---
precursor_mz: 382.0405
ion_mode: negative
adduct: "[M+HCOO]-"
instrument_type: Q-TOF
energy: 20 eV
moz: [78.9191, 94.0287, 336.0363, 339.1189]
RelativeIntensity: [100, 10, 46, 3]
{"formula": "C14H16BrN3O2", "smiles": "c1(C)cc(CNC(=O)NCc2cccc(C)c2Br)on1"}
